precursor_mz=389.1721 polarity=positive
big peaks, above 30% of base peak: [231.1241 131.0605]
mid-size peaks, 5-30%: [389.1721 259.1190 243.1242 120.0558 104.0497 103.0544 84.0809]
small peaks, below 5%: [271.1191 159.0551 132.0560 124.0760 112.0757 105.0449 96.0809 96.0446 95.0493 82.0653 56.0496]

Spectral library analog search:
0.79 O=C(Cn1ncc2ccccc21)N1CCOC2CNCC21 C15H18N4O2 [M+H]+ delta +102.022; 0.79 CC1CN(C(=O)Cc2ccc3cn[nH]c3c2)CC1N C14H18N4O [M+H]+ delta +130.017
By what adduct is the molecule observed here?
[M+H]+
What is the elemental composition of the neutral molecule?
C21H20N6O2
Please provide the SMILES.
c1nn(CC(=O)N2CCC(c3nc(-c4ccccn4)no3)CC2)c2ccccc12
Instrument:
Orbitrap ID-X
Which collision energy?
merged NCE 20/30/60
